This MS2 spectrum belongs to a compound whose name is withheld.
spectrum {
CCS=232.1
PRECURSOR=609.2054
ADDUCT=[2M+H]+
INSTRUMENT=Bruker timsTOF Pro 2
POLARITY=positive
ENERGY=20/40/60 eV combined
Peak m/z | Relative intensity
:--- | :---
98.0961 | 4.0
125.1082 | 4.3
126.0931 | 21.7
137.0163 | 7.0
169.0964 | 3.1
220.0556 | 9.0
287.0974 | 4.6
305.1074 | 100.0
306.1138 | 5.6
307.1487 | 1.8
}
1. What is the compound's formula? C14H16N4O2S
2. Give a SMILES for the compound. c1ccc2nc(C(=O)NC(C)CN3CCCC3=O)sc2n1
